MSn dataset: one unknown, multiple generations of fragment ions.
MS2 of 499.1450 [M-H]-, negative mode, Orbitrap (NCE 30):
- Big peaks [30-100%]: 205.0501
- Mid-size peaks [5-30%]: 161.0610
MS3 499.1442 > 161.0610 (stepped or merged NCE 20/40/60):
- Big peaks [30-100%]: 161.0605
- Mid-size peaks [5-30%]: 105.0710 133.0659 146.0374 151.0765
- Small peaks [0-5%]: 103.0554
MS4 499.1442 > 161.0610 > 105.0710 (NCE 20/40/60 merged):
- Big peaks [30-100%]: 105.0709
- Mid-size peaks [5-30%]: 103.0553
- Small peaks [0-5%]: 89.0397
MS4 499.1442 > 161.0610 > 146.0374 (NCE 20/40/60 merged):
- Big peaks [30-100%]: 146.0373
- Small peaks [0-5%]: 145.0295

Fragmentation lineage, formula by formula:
C22H27O13- -(C12H18O11)-> C10H9O2- -(C2O2)-> C8H9-
C22H27O13- -(C12H18O11)-> C10H9O2- -(CH3)-> C9H6O2-
Question: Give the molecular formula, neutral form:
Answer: C22H28O13
Question: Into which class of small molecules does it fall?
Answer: Organic oxygen compounds > Organooxygen compounds > Carbohydrates and carbohydrate conjugates
Question: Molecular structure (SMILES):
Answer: O=C(O)CCc1cc2ccoc2cc1OC1OC(COC2OCC(O)(CO)C2O)C(O)C(O)C1O
